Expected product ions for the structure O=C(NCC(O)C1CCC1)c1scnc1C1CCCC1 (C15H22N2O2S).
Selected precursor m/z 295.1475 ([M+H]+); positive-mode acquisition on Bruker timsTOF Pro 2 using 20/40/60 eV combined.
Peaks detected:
major, above 30% of base peak: 295.1483 [C15H23N2O2S+] | moderate, 5-30%: 154.0694 [C8H12NS+],180.0485 [C9H10NOS+],98.0061 [C4H4NS+],112.0219 [C5H6NS+],249.1061 [C13H17N2OS+],91.0543,162.0381 [C9H8NS+] | minor, below 5%: 277.1385 [C15H21N2OS+],125.0424,209.0749 [C10H13N2OS+],152.0542 [C8H10NS+]
CCS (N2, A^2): 175.1
